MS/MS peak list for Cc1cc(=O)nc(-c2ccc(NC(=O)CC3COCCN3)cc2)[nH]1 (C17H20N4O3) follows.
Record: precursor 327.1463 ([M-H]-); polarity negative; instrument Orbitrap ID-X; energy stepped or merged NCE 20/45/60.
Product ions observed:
81.045:6 107.025:17 117.046:28 199.075:5 200.083:100 242.094:3 266.094:3 327.146:91
